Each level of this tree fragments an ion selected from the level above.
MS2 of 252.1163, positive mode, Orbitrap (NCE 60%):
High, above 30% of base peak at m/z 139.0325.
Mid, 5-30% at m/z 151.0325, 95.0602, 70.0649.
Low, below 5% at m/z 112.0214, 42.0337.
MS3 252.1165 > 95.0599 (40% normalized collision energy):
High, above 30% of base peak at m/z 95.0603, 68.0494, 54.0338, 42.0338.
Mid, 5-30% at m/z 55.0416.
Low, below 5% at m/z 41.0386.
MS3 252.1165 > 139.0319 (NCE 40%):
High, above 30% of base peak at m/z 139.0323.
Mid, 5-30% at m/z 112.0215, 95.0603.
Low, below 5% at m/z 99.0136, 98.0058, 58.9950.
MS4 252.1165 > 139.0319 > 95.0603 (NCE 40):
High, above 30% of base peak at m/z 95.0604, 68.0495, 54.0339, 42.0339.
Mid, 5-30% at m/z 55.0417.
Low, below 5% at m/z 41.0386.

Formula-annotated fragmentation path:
C12H18N3OS+ -(C6H11NO)-> C6H7N2S+ -(CS)-> C5H7N2+
1. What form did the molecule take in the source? [M+H]+
2. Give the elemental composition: C12H17N3OS
3. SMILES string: Cc1nc2sccn2c1CNC1CCOCC1
